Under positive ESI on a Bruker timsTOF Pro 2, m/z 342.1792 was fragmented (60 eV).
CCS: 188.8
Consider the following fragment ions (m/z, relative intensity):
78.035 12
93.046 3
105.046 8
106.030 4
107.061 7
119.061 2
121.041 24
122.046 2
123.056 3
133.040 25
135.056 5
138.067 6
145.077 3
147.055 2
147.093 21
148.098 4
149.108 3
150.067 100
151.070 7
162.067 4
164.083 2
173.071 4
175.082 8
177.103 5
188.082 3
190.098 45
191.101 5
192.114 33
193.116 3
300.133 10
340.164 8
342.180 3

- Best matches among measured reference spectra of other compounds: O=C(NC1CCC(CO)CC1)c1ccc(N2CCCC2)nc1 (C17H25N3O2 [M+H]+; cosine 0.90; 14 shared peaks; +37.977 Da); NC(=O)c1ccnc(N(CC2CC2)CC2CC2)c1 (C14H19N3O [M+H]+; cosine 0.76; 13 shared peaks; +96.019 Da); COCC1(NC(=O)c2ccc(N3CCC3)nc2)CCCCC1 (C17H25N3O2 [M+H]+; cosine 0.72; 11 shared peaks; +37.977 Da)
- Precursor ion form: [M+H]+
- Candidate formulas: C17H22F3N3O (+1.3 ppm), C16H33Cl2NS (+2.5 ppm), C20H21F2N3 (+4.6 ppm), C13H29Cl2N5O (-8.8 ppm); 41 CHNOPSFCl formulas within 10 ppm
- What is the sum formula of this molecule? C17H22F3N3O
- Give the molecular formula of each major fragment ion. 192.114 C10H14N3O+, 190.098 C10H12N3O+, 150.067 C7H8N3O+
- Structure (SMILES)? O=C(NC1CCC(C(F)(F)F)CC1)c1ccc(N2CCCC2)nc1
